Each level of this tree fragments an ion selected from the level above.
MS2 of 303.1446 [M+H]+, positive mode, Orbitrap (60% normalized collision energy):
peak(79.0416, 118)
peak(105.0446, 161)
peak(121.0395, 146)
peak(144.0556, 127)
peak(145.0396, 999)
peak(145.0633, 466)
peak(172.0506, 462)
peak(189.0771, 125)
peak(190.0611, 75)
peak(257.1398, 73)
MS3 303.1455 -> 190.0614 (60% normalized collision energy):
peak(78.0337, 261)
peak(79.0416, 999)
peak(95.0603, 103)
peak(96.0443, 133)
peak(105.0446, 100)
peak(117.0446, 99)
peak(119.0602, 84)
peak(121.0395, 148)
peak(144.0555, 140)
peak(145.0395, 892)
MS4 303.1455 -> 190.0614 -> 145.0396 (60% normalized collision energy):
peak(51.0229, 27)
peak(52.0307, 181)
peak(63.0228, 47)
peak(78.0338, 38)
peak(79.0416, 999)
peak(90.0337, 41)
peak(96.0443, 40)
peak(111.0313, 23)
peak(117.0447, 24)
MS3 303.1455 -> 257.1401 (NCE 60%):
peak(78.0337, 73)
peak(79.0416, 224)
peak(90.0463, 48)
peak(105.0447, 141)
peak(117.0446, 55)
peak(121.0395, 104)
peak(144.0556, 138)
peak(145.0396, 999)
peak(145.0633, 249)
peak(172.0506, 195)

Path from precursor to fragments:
C15H19N4O3+ -(C6H11NO)-> C9H8N3O2+ -(CH3NO)-> C8H5N2O+
C15H19N4O3+ -(CH2O2)-> C14H17N4O+
{"formula": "C15H18N4O3", "smiles": "CCC(C)C(NC(=O)c1cnn(-c2cccnc2)c1)C(=O)O"}
